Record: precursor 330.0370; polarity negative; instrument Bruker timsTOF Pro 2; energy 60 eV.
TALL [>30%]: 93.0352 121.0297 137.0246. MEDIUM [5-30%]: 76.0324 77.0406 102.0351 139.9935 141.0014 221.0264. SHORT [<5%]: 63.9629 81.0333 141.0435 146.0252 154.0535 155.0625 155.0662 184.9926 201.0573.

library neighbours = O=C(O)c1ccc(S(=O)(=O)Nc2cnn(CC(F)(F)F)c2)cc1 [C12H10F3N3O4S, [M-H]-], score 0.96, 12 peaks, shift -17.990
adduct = [M-H]-
formula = C12H11F2N3O4S
precursor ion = C12H10F2N3O4S-
fragments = 141.0014 C6H5O2S-, 121.0297 C7H5O2-, 63.9629 O2S-
smiles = O=C(O)c1ccc(S(=O)(=O)Nc2cnn(CC(F)F)c2)cc1
